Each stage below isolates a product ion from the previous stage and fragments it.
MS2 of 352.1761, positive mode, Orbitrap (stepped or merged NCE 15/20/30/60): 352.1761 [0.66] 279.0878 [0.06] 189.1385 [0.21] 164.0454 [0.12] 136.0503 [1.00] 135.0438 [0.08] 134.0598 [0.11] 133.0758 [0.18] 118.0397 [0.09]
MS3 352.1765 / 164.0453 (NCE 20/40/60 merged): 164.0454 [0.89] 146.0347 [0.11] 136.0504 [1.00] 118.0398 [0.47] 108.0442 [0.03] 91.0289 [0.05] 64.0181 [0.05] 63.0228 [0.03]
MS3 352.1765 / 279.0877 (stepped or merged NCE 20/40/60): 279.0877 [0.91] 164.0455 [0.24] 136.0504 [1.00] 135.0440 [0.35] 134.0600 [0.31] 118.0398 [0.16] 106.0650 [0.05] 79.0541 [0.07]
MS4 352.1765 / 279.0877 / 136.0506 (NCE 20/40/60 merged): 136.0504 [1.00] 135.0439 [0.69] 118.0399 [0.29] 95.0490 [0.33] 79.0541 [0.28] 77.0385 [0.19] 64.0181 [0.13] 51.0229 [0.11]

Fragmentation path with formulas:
C19H22N5O2+, minus C4H11N gives C15H11N4O2+
{"adduct": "[M+H]+", "formula": "C19H21N5O2", "smiles": "Cc1cc(C(=O)NCC(C)C)ccc1NC(=O)c1ccc2[nH]ncc2n1"}
